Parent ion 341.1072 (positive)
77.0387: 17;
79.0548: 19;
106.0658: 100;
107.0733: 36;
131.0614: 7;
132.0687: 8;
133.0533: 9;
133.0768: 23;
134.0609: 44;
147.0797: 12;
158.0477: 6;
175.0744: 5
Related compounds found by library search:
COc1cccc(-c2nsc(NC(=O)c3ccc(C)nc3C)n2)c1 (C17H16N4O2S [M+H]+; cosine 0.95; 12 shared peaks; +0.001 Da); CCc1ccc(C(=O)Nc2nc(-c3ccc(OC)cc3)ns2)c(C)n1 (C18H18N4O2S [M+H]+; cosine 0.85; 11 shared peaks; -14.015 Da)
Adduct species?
[M+H]+
Chemical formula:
C17H16N4O2S
Main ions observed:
134.0609 C8H8NO+; 133.0768 C8H9N2+; 107.0733 C7H9N+; 106.0658 C7H8N+; 79.0548 C6H7+
What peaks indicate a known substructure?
77.0387 = phenyl
Unsaturation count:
12
Annotated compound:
N-[3-(4-methoxyphenyl)-1,2,4-thiadiazol-5-yl]-2,6-dimethylpyridine-3-carboxamide
2D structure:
COc1ccc(-c2nsc(NC(=O)c3ccc(C)nc3C)n2)cc1
Instrument:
Bruker timsTOF Pro 2
Collision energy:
60 eV
Collision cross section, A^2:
186.9
